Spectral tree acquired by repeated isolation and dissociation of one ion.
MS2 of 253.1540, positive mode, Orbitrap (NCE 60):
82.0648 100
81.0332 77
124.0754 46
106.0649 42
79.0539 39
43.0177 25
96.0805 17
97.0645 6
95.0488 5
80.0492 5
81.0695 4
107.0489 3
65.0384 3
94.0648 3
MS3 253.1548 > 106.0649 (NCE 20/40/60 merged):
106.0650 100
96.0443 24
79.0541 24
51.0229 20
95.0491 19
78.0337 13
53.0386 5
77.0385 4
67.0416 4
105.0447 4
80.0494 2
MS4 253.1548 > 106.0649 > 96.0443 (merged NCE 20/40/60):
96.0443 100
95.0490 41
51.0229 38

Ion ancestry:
C13H21N2O3+ -(C6H13NO3)-> C7H8N+
Q: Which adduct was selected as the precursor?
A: [M+H]+
Q: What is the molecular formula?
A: C13H20N2O3
Q: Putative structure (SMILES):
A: N(CC(c1ccc(C)o1)N1CCOCC1)C(C)=O
Q: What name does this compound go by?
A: N-[2-(5-methylfuran-2-yl)-2-(morpholin-4-yl)ethyl]acetamide
